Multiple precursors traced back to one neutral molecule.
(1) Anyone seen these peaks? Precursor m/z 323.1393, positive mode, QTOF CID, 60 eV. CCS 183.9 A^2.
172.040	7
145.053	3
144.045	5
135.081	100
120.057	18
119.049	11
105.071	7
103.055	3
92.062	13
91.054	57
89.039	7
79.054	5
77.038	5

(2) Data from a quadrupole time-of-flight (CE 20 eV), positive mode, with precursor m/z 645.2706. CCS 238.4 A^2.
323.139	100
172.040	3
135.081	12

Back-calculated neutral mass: 322.1320 from 323.1393 as [M+H]+, 322.1317 from 645.2706 as [2M+H]+.
Predicted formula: C19H18N2O3. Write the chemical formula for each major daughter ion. from the [M+H]+ precursor, 135.081 C9H11O+, 120.057 C8H8O+, 119.049 C8H7O+, 92.062 C7H8+, 91.054 C7H7+. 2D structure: COc1ccc(CNC(=O)c2c[nH]c(=O)c3ccccc23)cc1C.
